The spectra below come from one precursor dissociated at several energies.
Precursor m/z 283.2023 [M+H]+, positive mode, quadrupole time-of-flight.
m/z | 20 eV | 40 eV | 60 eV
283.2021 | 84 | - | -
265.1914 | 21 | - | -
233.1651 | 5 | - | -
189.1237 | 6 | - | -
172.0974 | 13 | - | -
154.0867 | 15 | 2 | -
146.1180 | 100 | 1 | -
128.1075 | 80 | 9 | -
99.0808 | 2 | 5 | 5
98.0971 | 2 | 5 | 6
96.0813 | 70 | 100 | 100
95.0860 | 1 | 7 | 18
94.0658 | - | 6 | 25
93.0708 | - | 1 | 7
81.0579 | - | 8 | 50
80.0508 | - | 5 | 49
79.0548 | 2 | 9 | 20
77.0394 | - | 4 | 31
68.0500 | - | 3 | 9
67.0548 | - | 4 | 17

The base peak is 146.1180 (C7H16NO2+) when the collision energy is low and 96.0813 (C6H10N+) when it is high.
Question: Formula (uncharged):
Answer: C15H26N2O3
Question: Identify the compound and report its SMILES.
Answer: COCC1(O)CCN(C(=O)NCC2=CCCCC2)CC1
